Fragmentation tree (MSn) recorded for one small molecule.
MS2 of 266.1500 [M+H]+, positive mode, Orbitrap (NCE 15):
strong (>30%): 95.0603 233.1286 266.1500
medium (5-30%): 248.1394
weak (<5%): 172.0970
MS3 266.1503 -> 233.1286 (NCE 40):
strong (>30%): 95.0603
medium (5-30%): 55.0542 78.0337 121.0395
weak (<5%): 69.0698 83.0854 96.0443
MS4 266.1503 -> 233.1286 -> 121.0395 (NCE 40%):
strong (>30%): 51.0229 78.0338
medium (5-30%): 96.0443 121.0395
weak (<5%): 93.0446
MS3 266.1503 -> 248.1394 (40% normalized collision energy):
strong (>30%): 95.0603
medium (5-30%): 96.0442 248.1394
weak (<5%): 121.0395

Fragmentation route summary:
C13H20N3O3+ -(H3NO)-> C13H17N2O2+ -(C7H12O)-> C6H5N2O+
C13H20N3O3+ -(H2O)-> C13H18N3O2+
{"formula": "C13H19N3O3", "class": "Organoheterocyclic compounds / Pyridines and derivatives", "name": "pyroxamide", "smiles": "N(C(=O)CCCCCCC(=O)NO)c1cccnc1"}
